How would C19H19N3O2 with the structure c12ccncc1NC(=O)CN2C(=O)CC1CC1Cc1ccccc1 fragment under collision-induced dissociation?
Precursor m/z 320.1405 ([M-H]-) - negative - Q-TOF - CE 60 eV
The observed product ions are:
118.041 100 C6H4N3-
146.036 42 C7H4N3O-
133.028 22 C8H5O2-
134.035 14 C6H4N3O-
93.045 6 C5H5N2-
130.041 5 C7H4N3-
105.033 4 C7H5O-
83.025 3 C3H3N2O-
148.052 3 C7H6N3O-
121.040 2 C6H5N2O-
CCS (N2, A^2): 175.0
